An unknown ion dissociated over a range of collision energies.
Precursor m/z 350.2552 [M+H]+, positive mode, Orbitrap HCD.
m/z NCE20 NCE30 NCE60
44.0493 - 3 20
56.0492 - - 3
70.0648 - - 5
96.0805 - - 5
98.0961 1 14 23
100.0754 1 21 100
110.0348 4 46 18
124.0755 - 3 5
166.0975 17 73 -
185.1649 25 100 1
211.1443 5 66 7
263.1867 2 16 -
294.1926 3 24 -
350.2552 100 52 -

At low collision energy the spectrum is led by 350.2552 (C18H32N5O2+); at high energy, 100.0754 (C5H10NO+) takes over.
Q: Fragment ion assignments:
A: 294.1926 C14H24N5O2+, 263.1867 C14H23N4O+, 211.1443 C11H19N2O2+, 185.1649 C10H21N2O+, 166.0975 C8H12N3O+, 110.0348 C4H4N3O+, 100.0754 C5H10NO+, 98.0961 C6H12N+
Q: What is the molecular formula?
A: C18H31N5O2
Q: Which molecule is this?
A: (3S)-N-(1-tert-butyl-1H-pyrazol-4-yl)-3-[(morpholin-4-yl)methyl]piperidine-1-carboxamide
Q: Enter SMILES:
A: CC(C)(C)n1cc(NC(=O)N2CCCC(CN3CCOCC3)C2)cn1
